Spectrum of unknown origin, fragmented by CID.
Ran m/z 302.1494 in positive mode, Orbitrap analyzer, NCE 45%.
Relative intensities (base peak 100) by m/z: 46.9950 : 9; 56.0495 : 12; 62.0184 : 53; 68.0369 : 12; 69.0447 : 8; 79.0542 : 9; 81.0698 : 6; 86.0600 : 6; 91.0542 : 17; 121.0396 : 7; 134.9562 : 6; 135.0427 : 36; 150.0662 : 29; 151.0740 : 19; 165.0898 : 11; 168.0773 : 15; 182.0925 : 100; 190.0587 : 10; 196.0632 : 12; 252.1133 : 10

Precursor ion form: [M+H]+. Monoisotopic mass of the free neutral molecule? 301.1426. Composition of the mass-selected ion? C16H20N3O3+. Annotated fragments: 182.0925 C8H12N3O2+; 168.0773 C7H10N3O2+; 165.0898 C8H11N3O+; 151.0740 C7H9N3O+; 150.0662 C7H8N3O+; 135.0427 C6H5N3O+; 91.0542 C7H7+; 56.0495 C3H6N+. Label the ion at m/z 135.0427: C6H5N3O+. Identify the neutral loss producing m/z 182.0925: C8H8O. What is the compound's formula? C16H19N3O3. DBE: 9. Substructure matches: alcohol; methoxy; aniline nitrogen; benzene ring; pyrimidine. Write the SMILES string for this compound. COCc1nc(OC)cc(N2CC(O)(c3ccccc3)C2)n1.
